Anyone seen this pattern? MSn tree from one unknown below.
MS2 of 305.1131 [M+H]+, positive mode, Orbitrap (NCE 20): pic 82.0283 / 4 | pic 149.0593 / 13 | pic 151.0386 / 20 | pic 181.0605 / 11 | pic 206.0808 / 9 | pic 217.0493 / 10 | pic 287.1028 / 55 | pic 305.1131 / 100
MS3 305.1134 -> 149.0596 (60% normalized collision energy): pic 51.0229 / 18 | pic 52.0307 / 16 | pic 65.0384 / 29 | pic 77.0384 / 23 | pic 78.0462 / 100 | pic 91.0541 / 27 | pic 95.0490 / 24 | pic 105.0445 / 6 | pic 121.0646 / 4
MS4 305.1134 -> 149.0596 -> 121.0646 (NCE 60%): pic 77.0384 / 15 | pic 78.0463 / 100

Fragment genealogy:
C15H17N2O5+ -(C6H8N2O3)-> C9H9O2+ -(CO)-> C8H9O+
Formula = C15H16N2O5
Smiles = COc1ccc(C(C)=O)c(Oc2cc(=O)n(C)c(=O)n2C)c1
